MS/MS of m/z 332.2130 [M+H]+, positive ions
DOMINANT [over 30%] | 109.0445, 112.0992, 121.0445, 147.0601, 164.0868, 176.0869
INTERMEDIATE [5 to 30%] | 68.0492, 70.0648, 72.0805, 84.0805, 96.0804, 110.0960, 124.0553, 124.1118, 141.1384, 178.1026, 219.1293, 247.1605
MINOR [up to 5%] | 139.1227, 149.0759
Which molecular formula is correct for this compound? C19H26FN3O. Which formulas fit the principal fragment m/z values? 176.0869 C11H11FN+, 164.0868 C10H11FN+, 112.0992 C6H12N2+. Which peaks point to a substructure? 109.0445 = fluorobenzyl, 70.0648 = pyrrolinium (proline/pyrrolidine immonium). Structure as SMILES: O=C(NC1CC1)C(c1ccc(F)cc1)N1CCC(N2CCCC2)C1. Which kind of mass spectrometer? Orbitrap ID-X. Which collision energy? NCE 45.
